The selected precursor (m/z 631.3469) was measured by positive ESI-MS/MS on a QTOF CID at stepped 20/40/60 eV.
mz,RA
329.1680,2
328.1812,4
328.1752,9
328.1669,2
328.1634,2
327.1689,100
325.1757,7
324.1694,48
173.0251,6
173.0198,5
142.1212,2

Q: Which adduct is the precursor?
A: [2M+Na]+
Q: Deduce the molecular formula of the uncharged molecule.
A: C17H24N2O3
Q: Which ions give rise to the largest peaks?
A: 327.1689 C17H24N2NaO3+; 173.0251 C10H5O3+
Q: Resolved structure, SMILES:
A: COc1cccc(C(=O)NCC2CCN(C3CC3)CC2)c1O
Q: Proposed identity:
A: N-[(1-cyclopropylpiperidin-4-yl)methyl]-2-hydroxy-3-methoxybenzamide
